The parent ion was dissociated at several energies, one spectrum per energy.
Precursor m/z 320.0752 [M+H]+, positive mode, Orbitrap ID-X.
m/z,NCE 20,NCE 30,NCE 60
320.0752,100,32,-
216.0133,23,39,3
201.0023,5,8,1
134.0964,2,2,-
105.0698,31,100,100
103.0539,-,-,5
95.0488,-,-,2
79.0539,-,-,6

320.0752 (C15H19BrN3+) dominates at low energy and 105.0698 (C8H9+) at high energy.
formula	C15H18BrN3
smiles	c1cccc(C(C)N2CC(Cn3cc(Br)cn3)C2)c1
name	4-bromo-1-{[1-(1-phenylethyl)azetidin-3-yl]methyl}-1H-pyrazole
